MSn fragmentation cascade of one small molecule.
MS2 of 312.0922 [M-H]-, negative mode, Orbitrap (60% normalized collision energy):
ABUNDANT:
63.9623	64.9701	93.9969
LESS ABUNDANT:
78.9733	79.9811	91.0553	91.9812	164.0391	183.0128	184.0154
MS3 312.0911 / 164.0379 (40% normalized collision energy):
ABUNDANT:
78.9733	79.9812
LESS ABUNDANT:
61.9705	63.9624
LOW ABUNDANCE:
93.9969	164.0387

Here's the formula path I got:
C14H18NO5S-, minus C9H8O2 gives C5H10NO3S-
{"formula": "C14H19NO5S", "smiles": "O=C(O)c1ccc(CCNS(=O)(=O)CC2CCCO2)cc1"}
